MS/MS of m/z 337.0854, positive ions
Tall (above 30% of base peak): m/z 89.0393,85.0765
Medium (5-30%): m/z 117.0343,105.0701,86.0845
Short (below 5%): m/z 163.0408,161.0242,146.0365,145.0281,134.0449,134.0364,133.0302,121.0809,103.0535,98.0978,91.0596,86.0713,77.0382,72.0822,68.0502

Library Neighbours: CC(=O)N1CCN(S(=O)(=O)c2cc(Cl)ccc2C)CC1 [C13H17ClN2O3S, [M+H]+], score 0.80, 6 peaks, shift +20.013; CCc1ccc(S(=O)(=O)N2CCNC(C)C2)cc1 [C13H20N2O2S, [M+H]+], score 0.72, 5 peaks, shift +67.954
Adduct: [M+H]+
Neutral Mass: 336.0780
Candidate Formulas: C15H16N2O5S (+0.4 ppm), C14H22FO2PS2 (-0.5 ppm), C16H18ClN2O2P (-3.9 ppm); 103 CHNOPSFCl formulas within 10 ppm
Formula: C15H16N2O5S
Precursor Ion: C15H17N2O5S+
Groups: amide, sulfonamide, benzene ring, piperazine
Smiles: CC(=O)N1CCN(S(=O)(=O)c2ccc3oc(=O)ccc3c2)CC1
Instrument: Bruker timsTOF Pro 2
Collision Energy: 60 eV
Ccs: 180.1
